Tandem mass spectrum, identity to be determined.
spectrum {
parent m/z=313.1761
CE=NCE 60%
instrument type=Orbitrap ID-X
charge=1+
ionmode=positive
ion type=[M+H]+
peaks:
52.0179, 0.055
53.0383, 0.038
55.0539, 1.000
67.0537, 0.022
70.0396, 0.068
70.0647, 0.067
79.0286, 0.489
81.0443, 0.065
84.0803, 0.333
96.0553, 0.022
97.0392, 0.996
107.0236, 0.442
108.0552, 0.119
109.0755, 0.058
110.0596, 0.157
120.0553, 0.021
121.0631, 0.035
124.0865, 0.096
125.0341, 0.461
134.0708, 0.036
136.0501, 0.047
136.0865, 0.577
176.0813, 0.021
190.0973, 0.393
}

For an [M+H]+ ion, the uncharged species has mass 313.1761 - 1.0073 = 312.1688 Da.
Formula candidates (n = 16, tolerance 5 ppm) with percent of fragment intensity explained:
C15H24N2O5 +1.0 ppm, 74%
C16H28N2S2 -1.8 ppm, 38%
C16H20N6O -3.3 ppm, 92%
C8H22ClFN10 -4.2 ppm, 35%
A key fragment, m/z 136.0865, matches C7H10N3+ derived from C16H20N6O and has no counterpart in C15H24N2O5.
Most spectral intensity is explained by C16H20N6O; it sits at -3.3 ppm with RDBE 10.
Can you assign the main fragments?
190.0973 C10H12N3O+, loss of C6H9N3
136.0865 C7H10N3+, loss of C9H11N3O
124.0865 C6H10N3+, loss of C10H11N3O
110.0596 C6H8NO+, loss of C10H13N5
108.0552 C5H6N3+, loss of C11H15N3O
107.0236 C5H3N2O+, loss of C11H18N4
84.0803 C5H10N+, loss of C11H11N5O; tetrahydropyridinium (piperidine type)
79.0286 C4H3N2+, loss of C12H18N4O
55.0539 C4H7+, loss of C12H14N6O
Candidate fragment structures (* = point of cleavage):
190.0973 *C1CCCCN1C(=O)c1cnccn1
136.0865 *C(*)c1nncn1CC1CC1
124.0865 *c1nncn1CC1CC1
110.0596 *C(=O)N1CCCCC1*
Final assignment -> 2-{2-[4-(CYCLOPROPYLMETHYL)-4H-1,2,4-TRIAZOL-3-YL]PIPERIDINE-1-CARBONYL}PYRAZINE, C16H20N6O, O=C(c1cnccn1)N1CCCCC1c1nncn1CC1CC1
Stereochemistry: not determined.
